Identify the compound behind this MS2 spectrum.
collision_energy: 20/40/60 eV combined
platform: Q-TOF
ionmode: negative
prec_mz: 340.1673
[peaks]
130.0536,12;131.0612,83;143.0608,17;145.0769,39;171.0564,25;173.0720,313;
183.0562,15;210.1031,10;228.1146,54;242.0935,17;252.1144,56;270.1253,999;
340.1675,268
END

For [M-H]- the neutral molecule weighs 340.1673 + 1.0073 = 341.1746.
Mass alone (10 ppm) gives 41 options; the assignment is C19H23N3O3, error +1.9 ppm, RDBE 10.
Candidate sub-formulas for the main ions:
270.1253 C15H16N3O2-, loss of C4H6O
252.1144 C15H14N3O-, loss of C4H8O2
228.1146 C13H14N3O-, loss of C6H8O2
173.0720 C10H9N2O-, loss of C9H13NO2
131.0612 C8H7N2-, loss of C11H15NO3
Structure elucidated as C(=O)(Nc1cccc(-c2ncco2)c1C)C1CCCN1C(=O)CCC; its formula is C19H23N3O3.
